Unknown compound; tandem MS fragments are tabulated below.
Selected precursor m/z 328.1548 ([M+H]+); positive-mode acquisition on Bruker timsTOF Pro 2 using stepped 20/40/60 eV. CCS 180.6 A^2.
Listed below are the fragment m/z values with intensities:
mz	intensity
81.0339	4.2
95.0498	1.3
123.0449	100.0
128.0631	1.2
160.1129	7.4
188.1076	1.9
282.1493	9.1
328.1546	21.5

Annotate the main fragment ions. 282.1493 C18H20NO2+; 160.1129 C11H14N+; 123.0449 C7H7O2+; 81.0339 C5H5O+. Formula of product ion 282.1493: C18H20NO2+. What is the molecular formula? C19H21NO4. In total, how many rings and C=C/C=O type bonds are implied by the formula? 10. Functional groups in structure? carboxylic acid, amide, benzene ring, piperidine, furan. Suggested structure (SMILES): Cc1cc(C(=O)N2CCC(C(=O)O)(c3ccccc3)CC2)c(C)o1.
